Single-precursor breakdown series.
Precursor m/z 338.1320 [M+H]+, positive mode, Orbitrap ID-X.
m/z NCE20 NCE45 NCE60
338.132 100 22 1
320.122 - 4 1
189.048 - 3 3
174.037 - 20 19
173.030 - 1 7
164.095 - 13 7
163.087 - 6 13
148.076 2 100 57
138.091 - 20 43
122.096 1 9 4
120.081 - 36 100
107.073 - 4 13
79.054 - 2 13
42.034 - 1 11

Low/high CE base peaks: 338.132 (C19H20N3OS+) / 120.081 (C8H10N+).
- MS2 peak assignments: 174.037 C10H8NS+, 164.095 C9H12N2O+, 163.087 C9H11N2O+, 148.076 C9H10NO+, 120.081 C8H10N+, 107.073 C7H9N+, 79.054 C6H7+, 42.034 C2H4N+
- Formula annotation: C19H19N3OS
- Proposed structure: CN(C)c1cccc(C(=O)NCc2cncc(-c3cccs3)c2)c1
